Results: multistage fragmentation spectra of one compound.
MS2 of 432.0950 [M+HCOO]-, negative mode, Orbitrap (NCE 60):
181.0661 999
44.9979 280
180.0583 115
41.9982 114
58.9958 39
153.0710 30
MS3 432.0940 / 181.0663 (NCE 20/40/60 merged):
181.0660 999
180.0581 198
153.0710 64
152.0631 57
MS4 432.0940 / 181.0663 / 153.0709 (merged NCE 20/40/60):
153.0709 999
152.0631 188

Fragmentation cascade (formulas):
C21H22NO5S2-, minus C8H13NO4S2 gives C13H9O-, minus CO gives C12H9-
Formula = C20H21NO3S2
Smiles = O=C(NCC1(O)CSCCSC1)C1c2ccccc2Oc2ccccc21
Name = N-[(6-hydroxy-1,4-dithiepan-6-yl)methyl]-9H-xanthene-9-carboxamide
